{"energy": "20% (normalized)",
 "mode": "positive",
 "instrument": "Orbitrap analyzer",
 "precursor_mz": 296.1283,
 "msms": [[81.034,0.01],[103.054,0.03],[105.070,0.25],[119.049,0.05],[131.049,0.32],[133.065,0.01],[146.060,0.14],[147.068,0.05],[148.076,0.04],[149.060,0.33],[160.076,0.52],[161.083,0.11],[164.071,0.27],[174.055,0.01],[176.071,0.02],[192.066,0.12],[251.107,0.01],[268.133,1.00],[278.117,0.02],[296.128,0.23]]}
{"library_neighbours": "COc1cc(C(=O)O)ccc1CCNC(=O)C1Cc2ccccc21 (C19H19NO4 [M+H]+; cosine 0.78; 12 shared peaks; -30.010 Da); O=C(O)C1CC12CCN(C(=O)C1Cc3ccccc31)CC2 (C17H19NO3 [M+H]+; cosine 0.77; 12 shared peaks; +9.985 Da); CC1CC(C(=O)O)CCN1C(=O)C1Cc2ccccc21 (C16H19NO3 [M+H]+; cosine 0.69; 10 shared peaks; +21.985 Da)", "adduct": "[M+H]+", "candidate_formulas": "C18H17NO3 (+0.6 ppm), C13H20F3NOS (-2.5 ppm), C15H18FNO4 (-3.3 ppm); 15 CHNOPSFCl formulas within 5 ppm", "formula": "C18H17NO3", "smiles": "O=C(O)c1ccc(CCNC(=O)C2Cc3ccccc32)cc1"}
